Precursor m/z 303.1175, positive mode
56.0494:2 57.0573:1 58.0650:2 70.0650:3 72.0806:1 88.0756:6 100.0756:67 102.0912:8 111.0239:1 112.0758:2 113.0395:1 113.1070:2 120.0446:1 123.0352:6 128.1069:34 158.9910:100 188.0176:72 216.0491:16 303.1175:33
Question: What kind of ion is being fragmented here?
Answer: [M+H]+
Question: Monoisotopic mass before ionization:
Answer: 302.1100
Question: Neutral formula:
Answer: C13H19FN2O3S
Question: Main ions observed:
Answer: 188.0176 C7H7FNO2S+, 158.9910 C6H4FO2S+, 100.0756 C5H10NO+
Question: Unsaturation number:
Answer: 5
Question: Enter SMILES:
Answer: O=S(=O)(NCCCN1CCOCC1)c1ccccc1F
Question: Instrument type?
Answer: Orbitrap ID-X
Question: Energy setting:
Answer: 45% (normalized)
